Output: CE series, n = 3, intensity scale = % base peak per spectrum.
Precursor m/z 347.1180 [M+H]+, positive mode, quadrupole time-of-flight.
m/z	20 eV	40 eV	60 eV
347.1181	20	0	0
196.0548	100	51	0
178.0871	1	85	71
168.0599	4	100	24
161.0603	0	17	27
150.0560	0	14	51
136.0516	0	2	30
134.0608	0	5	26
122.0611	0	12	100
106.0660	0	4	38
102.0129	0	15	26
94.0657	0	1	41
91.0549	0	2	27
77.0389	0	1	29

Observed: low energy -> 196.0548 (C8H10N3OS+) base peak; high energy -> 122.0611 (C7H8NO+) base peak.
- MolecularFormula: C16H18N4O3S
- Enter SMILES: CC(Sc1nncn1C1CC1)C(=O)Nc1ccc2c(c1)OCCO2
